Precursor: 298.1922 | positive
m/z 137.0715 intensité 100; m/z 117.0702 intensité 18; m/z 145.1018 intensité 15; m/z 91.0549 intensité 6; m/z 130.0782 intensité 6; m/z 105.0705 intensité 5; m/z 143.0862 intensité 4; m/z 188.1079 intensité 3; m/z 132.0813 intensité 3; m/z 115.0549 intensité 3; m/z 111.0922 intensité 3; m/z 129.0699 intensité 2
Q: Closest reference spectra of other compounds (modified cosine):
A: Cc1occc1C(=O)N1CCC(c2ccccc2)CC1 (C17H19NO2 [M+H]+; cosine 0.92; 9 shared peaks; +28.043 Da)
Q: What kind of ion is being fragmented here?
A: [M+H]+
Q: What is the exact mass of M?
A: 297.1841
Q: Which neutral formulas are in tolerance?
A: C10H25ClFN7 (+1.8 ppm), C18H23N3O (+2.7 ppm), C8H21F2N9O (+4.1 ppm), C10H27N5O3S (+4.9 ppm), C13H23F4N3 (+7.1 ppm); 14 CHNOPSFCl formulas within 10 ppm
Q: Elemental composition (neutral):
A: C18H23N3O
Q: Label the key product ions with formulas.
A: 145.1018 C11H13+, 137.0715 C7H9N2O+, 130.0782 C10H10+, 117.0702 C9H9+, 91.0549 C7H7+
Q: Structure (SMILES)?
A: CCC1c2ccccc2CCN1C(=O)c1c(C)nn(C)c1C
Q: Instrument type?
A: Bruker timsTOF Pro 2
Q: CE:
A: 40 eV
Q: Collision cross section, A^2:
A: 170.4
